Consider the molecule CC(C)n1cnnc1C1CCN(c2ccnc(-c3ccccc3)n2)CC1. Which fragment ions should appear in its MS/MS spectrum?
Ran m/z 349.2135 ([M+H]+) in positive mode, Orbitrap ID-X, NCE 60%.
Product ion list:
high [> 30 %]: m/z 307.1671 [C17H19N6+],238.1343 [C15H16N3+],196.0872 [C12H10N3+],184.0872 [C11H10N3+],136.0870 [C7H10N3+]
mid [5–30 %]: m/z 198.1027 [C12H12N3+],197.0949 [C12H11N3+],185.0950 [C11H11N3+],172.0871 [C10H10N3+],157.0761 [C10H9N2+],156.0683 [C10H8N2+],155.0605 [C10H7N2+],130.0653,110.0713 [C5H8N3+],108.0808,82.0651 [C5H8N+]
